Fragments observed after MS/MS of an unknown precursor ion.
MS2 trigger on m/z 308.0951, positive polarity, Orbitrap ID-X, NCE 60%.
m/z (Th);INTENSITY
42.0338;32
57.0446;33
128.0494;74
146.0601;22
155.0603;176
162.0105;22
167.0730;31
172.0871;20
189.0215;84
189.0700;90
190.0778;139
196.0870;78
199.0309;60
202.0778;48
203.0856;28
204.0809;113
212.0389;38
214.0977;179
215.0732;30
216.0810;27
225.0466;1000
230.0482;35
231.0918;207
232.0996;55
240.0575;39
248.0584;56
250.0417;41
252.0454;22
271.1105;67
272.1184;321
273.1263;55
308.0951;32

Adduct [M+H]+ -> M = 308.0951 - 1.0073 = 307.0878 Da
25 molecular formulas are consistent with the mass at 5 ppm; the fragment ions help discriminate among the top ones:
C18H14ClN3 +0.6 ppm, 92%
C13H11F2N5O2 -0.8 ppm, 80%
C8H12ClF2N9 +1.9 ppm, 91%
C14H15FN3O2P -2.5 ppm, 84%
The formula C18H14ClN3 best accounts for the observed fragments, at +0.6 ppm and RDBE 13.
Major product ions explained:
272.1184 C18H14N3+, loss of hydrogen chloride (ClH)
225.0466 C15H10Cl+, loss of C3H5N3
190.0778 C15H10+, loss of C3H5ClN3
189.0700 C15H9+, loss of C3H6ClN3
155.0603 C10H7N2+, loss of C8H8ClN
Give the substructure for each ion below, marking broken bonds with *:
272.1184 *c1ccc(C2=CCc3nnc(C)n3-c3ccccc32)cc1
225.0466 *CC=C(c1ccc(Cl)cc1)c1ccccc1*
The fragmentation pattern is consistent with C1=C(c2ccc(Cl)cc2)c2ccccc2-n2c(C)nnc2C1, formula C18H14ClN3.
